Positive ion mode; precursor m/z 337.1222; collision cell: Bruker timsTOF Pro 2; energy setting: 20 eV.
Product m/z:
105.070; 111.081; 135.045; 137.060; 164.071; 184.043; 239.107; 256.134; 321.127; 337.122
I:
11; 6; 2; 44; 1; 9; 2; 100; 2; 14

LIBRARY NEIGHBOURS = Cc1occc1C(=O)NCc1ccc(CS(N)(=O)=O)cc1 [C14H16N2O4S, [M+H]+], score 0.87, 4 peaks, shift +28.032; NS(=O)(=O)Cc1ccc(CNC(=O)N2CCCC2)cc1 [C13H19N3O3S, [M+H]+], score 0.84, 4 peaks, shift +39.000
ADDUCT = [M+H]+
CANDIDATE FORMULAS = C16H20N2O4S (+1.6 ppm), C11H18ClF5N4 (+2.7 ppm), C12H24F3O3PS (+4.0 ppm), C12H19F2N4O3P (-4.0 ppm), C12H16N8O2S (+9.6 ppm); 77 CHNOPSFCl formulas within 10 ppm
FORMULA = C16H20N2O4S
SMILES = Cc1oc(C)c(C(=O)NCc2ccc(CS(N)(=O)=O)cc2)c1C
